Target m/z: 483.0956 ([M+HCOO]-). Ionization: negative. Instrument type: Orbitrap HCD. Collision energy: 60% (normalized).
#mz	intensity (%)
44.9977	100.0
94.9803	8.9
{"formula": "C19H17F3N4O3S", "smiles": "O=S(=O)(c1ccc(OC(F)(F)F)cc1)N1CCC(n2cc(-c3ccccc3)nn2)C1"}
